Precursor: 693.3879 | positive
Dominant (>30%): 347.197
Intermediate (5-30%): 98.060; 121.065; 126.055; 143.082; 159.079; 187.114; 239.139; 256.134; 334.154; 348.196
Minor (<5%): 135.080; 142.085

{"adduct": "[2M+H]+", "formula": "C19H26N2O4", "fragments": "347.197 C19H27N2O4+; 256.134 C16H18NO2+; 239.139 C12H19N2O3+; 159.079 C11H11O+; 143.082 C6H11N2O2+; 126.055 C6H8NO2+; 121.065 C8H9O+; 98.060 C5H8NO+", "smiles": "c1(C2(CNC(=O)C3CC(=O)N(C)C3)CCOCC2)ccc(OC)cc1", "instrument": "Bruker timsTOF Pro 2", "collision_energy": "stepped 20/40/60 eV", "ccs": "259.2"}
